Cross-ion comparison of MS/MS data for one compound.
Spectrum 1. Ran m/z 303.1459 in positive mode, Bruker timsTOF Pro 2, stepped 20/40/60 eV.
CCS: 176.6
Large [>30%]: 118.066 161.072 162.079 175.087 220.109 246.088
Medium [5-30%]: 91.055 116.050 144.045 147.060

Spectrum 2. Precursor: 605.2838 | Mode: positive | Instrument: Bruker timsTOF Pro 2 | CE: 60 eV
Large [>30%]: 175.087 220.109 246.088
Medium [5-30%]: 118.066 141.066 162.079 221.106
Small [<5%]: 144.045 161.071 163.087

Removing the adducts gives 302.1386 from 303.1459 as [M+H]+; 302.1383 from 605.2838 as [2M+H]+.
1. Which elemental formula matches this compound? C15H18N4O3
2. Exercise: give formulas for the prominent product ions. from the [M+H]+ precursor, 246.088 C12H12N3O3+; 220.109 C11H14N3O2+; 175.087 C10H11N2O+; 162.079 C9H10N2O+; 118.066 C8H8N+
3. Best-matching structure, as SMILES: CN1Cc2c(NCC(=O)NC(=O)NC3CC3)cccc2C1=O
